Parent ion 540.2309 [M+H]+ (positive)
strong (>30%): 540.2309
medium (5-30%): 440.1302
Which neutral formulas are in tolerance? C27H34ClN7OS (+0.4 ppm), C32H33N3O3S (-1.2 ppm), C25H38F4NO3PS (-1.8 ppm), C22H39F5NO4PS (-4.0 ppm); 182 CHNOPSFCl formulas within 5 ppm. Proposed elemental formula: C27H34ClN7OS. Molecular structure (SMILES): Cc1sc2c(c1C)C(c1ccc(Cl)cc1)=NC(CC(=O)NCCCN1CCN(C)CC1)c1nnc(C)n1-2. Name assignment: JQ-35, (S)-. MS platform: Orbitrap ID-X. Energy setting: NCE 20%.
